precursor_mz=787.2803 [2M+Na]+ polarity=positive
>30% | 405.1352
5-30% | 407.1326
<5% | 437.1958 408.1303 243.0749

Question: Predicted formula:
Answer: C22H23ClN2O2
Question: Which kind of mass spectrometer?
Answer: Bruker timsTOF Pro 2
Question: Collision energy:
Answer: 40 eV
Question: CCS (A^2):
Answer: 270.7
